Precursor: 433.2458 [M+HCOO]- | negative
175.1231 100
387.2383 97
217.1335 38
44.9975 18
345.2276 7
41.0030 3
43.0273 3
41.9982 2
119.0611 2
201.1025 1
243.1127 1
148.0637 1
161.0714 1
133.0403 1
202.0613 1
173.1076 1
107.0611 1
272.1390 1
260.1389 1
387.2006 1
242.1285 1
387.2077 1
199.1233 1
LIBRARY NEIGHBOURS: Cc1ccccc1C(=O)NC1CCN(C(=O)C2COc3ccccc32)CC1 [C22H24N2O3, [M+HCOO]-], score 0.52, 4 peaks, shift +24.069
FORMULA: C21H32N4O3
SMILES: CC(=O)Nc1ccc(C(=O)NCCCN2CCOCC2)c(N2CCCCC2)c1
NAME: 4-ACETAMIDO-N-[3-(MORPHOLIN-4-YL)PROPYL]-2-(PIPERIDIN-1-YL)BENZAMIDE
INSTRUMENT: Orbitrap ID-X, MSn scans merged into one pseudo-MS2
COLLISION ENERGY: NCE 15/20/40/60 merged
